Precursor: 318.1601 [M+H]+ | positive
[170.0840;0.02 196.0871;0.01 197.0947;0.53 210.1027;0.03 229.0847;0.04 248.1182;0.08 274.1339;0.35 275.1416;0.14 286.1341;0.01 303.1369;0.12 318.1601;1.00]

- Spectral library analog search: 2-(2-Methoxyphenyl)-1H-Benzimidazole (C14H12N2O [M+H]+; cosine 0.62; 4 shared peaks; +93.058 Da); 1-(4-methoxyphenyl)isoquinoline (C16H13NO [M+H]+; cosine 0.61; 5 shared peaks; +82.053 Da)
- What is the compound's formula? C20H19N3O
- What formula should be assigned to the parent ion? C20H20N3O+
- Index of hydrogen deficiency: 13
- Identify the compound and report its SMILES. COc1ccc(N2C(C)=Nc3ccc(C)c4nc(C)cc2c34)cc1
- MS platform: Orbitrap ID-X
- Collision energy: merged NCE 20/60
